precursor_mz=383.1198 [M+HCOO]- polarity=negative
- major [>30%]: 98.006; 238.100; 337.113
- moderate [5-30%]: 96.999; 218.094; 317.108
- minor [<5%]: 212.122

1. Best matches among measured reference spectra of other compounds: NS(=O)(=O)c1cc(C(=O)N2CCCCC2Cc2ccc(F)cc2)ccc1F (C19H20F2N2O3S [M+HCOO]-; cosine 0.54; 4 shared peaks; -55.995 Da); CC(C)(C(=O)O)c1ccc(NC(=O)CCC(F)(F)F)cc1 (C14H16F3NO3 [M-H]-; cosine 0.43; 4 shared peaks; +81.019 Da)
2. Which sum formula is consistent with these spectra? C15H19FN4O2S
3. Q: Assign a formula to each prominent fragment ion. 337.113 C15H18FN4O2S-; 317.108 C15H17N4O2S-; 238.100 C11H13FN3O2-; 218.094 C11H12N3O2-; 98.006 C4H4NS-
4. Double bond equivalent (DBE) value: 8
5. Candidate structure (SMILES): Cc1cc(CN2CC(F)CC2CNC(=O)Nc2ccsc2)on1
6. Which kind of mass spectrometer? Bruker timsTOF Pro 2
7. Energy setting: 20/40/60 eV combined
8. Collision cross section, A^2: 197.7
